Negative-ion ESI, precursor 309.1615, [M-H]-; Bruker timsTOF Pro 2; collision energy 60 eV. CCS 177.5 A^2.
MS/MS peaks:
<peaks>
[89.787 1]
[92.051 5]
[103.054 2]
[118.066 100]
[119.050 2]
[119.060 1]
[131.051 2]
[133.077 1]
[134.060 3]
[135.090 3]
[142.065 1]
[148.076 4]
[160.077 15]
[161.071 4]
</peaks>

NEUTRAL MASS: 310.1681
PRECURSOR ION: C19H21N2O2-
FORMULA: C19H22N2O2
RDBE: 10
GROUPS: amide; benzene ring
SMILES: CC(=O)Nc1cccc(C(C)NC(=O)CCc2ccccc2)c1
NAME: N-[1-(3-acetamidophenyl)ethyl]-3-phenylpropanamide
